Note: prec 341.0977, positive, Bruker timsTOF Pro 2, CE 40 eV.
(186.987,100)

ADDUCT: [M+H]+
NEUTRAL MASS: 340.0899
FORMULA: C14H21BrN4O
GROUPS: lactam; tertiary amine; piperidine; pyrazole; aryl bromide
SMILES: Cc1nn(C)c(CN2CCCC3C(=O)N(C)CC32)c1Br
